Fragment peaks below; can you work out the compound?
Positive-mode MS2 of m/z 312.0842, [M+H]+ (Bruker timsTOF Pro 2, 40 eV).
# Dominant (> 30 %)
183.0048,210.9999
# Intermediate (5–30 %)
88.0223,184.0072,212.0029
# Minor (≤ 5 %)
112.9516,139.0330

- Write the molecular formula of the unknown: C13H17N3O2S2
- Candidate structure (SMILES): CN(C)c1nc2sc(C(=O)NC3CCCOC3)cc2s1
